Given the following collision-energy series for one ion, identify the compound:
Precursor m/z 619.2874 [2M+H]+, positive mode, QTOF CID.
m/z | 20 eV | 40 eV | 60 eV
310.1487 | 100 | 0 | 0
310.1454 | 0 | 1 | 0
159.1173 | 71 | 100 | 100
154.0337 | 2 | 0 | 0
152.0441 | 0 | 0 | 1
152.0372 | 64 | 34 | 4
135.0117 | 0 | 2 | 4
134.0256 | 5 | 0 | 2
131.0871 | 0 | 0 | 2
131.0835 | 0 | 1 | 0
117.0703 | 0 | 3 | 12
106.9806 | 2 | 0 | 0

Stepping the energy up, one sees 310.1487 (C16H24NO3S+) lose its lead to 159.1173 (C12H15+).
FRAGMENTS	310.1487 C16H24NO3S+, 159.1173 C12H15+, 152.0372 C4H10NO3S+, 117.0703 C9H9+
FORMULA	C16H23NO3S
SMILES	CC(NC(=O)CS(=O)CCO)c1ccc2c(c1)CCCC2
